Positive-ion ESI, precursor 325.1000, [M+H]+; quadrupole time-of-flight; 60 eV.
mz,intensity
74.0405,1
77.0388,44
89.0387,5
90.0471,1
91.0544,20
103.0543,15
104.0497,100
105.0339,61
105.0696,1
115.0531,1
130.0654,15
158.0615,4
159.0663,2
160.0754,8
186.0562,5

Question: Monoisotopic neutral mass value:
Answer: 324.0922
Question: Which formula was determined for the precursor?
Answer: C15H15F2N2O4+
Question: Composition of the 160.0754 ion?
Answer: C10H10NO+
Question: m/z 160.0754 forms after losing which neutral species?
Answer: C5H5F2NO3
Question: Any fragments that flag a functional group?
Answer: 77.0388 = phenyl
Question: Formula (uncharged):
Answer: C15H14F2N2O4
Question: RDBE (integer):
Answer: 9
Question: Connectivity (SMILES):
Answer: Cc1nc(-c2ccccc2)oc1C(=O)NC(CC(F)F)C(=O)O
